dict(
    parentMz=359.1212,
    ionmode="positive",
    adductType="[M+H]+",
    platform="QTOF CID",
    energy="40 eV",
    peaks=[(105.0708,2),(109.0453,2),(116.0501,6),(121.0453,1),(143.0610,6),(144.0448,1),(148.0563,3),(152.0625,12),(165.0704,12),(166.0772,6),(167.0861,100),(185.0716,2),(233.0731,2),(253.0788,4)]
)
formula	C19H16F2N2O3
rdbe	12
smiles	Cc1onc(OC(F)F)c1NC(=O)C(c1ccccc1)c1ccccc1
